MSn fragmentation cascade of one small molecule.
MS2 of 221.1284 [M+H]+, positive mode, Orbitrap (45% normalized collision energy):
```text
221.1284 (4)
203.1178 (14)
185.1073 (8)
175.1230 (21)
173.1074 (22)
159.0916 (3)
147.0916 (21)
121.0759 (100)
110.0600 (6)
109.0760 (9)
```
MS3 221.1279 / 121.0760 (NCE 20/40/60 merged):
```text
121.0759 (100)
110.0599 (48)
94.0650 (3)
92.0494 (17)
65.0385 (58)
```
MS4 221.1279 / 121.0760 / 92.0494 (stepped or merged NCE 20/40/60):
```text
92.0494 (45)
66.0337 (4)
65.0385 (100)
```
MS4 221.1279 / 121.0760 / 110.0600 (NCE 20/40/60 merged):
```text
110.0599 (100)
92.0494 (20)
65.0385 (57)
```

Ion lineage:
C12H17N2O2+, minus C5H8O2 gives C7H9N2+, minus CH3N gives C6H6N+
What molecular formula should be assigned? C12H16N2O2
Q: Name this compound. 1-(5-methylpyridin-2-yl)piperidine-4-carboxylic acid
Candidate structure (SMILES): n1cc(C)ccc1N1CCC(C(=O)O)CC1
